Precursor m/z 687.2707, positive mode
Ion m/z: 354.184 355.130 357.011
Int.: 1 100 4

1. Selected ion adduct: [2M+Na]+
2. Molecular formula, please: C17H21ClN4O
3. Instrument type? Bruker timsTOF Pro 2
4. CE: 20 eV
5. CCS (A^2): 253.6
